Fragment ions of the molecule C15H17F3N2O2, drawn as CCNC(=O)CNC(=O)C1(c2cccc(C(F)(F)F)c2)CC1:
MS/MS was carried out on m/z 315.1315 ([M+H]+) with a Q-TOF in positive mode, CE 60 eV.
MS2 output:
m/z  Intensität  Zuordnung
165.0516  100  C10H7F2+
145.0453  46  C10H6F+
164.0438  44
116.0628  42
115.0549  29
185.0581  13  C10H8F3+
183.0423  9  C10H6F3+
159.0425  7  C8H6F3+
163.0363  4
125.0392  3
133.0454  2
134.0531  2
